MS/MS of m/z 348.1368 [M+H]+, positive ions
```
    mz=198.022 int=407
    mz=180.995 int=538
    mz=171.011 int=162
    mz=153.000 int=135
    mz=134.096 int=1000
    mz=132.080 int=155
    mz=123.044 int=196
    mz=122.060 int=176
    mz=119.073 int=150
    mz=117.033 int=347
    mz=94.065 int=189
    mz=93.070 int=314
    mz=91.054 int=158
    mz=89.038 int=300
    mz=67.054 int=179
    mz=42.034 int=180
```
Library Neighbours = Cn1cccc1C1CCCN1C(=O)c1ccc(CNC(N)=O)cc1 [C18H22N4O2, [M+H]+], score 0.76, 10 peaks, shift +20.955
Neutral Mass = 347.1304
Formula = C17H21N3O3S
Precursor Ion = C17H22N3O3S+
Fragments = 198.022 C8H8NO3S+; 180.995 C8H5O3S+; 134.096 C9H12N+
Smiles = Cc1c(C(=O)N2CCCC2c2cccn2C)cccc1S(N)(=O)=O
Instrument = Orbitrap ID-X
Collision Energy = NCE 60%
